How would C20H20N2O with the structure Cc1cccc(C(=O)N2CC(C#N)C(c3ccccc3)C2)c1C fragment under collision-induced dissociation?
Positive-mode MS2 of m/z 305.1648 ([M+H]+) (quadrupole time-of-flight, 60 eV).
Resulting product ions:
m_z=77.0391 h=286
m_z=79.0547 h=291
m_z=89.0389 h=26
m_z=91.0547 h=124
m_z=103.0548 h=225
m_z=105.0702 h=999
m_z=115.0547 h=520
m_z=116.0498 h=33
m_z=117.0587 h=40
m_z=119.0856 h=24
m_z=127.0547 h=303
m_z=128.0626 h=769
m_z=133.0648 h=172
m_z=141.0571 h=21
m_z=143.0732 h=53
m_z=154.0657 h=82
m_z=155.0721 h=46
